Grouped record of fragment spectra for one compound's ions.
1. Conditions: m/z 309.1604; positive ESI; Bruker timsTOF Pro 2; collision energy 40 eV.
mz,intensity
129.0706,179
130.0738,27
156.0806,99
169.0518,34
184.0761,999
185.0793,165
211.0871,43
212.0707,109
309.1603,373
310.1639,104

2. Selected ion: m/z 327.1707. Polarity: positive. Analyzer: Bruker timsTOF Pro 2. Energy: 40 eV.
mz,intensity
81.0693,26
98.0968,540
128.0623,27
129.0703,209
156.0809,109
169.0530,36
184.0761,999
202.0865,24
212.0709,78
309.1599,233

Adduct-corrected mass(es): 326.1637 from 309.1604 as [M+H-H2O]+, 326.1634 from 327.1707 as [M+H]+.
Formula: C19H22N2O3
Fragments: from the [M+H]+ precursor, 309.1599 C19H21N2O2+; 212.0709 C13H10NO2+; 184.0761 C12H10NO+; 156.0809 C11H10N+; 98.0968 C6H12N+
Smiles: Cc1cccc(Oc2ccc(C(=O)N3CCCCC3CO)nc2)c1
Name: {1-[5-(3-methylphenoxy)pyridine-2-carbonyl]piperidin-2-yl}methanol
